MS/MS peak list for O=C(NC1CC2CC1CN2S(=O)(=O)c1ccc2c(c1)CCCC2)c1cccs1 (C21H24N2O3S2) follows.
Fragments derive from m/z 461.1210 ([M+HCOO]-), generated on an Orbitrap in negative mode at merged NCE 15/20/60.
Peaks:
44.9976	298
82.9955	999	C4H3S-
194.0397	101	C10H10O2S-
195.0476	26	C10H11O2S-
415.1156	652	C21H23N2O3S2-
